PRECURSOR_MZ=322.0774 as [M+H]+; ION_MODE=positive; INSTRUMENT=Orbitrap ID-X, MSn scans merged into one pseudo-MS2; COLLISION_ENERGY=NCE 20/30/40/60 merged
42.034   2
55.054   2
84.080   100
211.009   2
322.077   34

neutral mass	321.0703
candidate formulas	C15H16ClN3OS (-0.4 ppm), C8H15F4N5S2 (-1.2 ppm), C7H11F4N5O5 (+1.5 ppm); 33 CHNOPSFCl formulas within 5 ppm
formula	C15H16ClN3OS
fragments	84.080 C5H10N+
smiles	c1(Cl)ccc(-c2csc(NC(=O)CN3CCCC3)n2)cc1
